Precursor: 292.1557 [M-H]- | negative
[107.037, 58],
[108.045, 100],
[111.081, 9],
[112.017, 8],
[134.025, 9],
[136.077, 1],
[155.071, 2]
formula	C16H23NO4
fragments	134.025 C7H4NO2-; 111.081 C7H11O-; 108.045 C6H6NO-
smiles	CCOc1ccccc1NC(=O)CC(C)(C(=O)O)C(C)C
instrument	Bruker timsTOF Pro 2
collision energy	40 eV
ccs	168.8
